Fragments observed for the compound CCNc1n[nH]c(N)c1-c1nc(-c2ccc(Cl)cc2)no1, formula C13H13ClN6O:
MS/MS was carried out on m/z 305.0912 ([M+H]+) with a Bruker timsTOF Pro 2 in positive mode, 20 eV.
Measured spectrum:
strong (>30%): m/z 153.078 / 277.060 [C11H10ClN6O+] / 305.092 [C13H14ClN6O+]
medium (5-30%): m/z 135.067 / 260.034 [C11H7ClN5O+] / 276.053 [C11H9ClN6O+] / 288.066 [C13H11ClN5O+]
weak (<5%): m/z 178.073 / 303.077
